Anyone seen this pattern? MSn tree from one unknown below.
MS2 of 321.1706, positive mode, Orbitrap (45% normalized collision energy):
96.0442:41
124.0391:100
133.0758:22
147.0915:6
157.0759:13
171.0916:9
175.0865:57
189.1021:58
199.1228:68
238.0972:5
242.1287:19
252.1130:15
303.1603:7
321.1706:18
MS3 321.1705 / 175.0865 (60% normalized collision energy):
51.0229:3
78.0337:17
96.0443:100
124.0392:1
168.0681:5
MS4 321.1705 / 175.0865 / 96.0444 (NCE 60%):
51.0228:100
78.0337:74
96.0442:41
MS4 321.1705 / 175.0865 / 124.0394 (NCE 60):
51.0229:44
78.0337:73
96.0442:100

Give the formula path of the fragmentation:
C19H21N4O+, minus C9H10N2 gives C10H11N2O+, minus C5H5N gives C5H6NO+
adduct: [M+H]+
formula: C19H20N4O
smiles: Cn1c(C2CCCCN2C(=O)c2ccccn2)nc2ccccc21
